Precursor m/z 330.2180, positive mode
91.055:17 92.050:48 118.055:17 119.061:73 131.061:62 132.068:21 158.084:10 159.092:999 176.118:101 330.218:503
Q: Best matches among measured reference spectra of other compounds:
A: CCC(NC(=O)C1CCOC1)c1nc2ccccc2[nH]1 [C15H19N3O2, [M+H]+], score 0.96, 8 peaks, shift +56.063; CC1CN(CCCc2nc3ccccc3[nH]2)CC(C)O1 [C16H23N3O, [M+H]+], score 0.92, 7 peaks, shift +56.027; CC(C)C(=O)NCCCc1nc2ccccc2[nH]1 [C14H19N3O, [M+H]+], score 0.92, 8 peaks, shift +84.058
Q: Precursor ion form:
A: [M+H]+
Q: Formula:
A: C19H27N3O2
Q: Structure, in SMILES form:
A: C1COCCC1CCCC(=O)NC(CC)c1nc2ccccc2[nH]1
Q: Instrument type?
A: Bruker timsTOF Pro 2
Q: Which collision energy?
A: 20/40/60 eV combined
Q: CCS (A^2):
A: 182.9
